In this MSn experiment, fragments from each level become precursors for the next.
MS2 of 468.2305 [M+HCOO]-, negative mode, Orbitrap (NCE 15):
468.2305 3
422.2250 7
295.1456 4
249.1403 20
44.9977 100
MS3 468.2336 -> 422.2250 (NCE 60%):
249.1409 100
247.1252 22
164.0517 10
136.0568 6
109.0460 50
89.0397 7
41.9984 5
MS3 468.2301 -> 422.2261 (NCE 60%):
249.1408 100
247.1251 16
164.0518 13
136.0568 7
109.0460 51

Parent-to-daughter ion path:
C26H31FN3O4- -(CH2O2)-> C25H29FN3O2-
C26H31FN3O4- -(CH2O2)-> C25H29FN3O2-
1. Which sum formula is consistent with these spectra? C25H30FN3O2
2. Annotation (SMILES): Cc1ccc(CNC(=O)C2CCN(C(=O)NC3CC(c4ccccc4)C3)CC2)cc1F
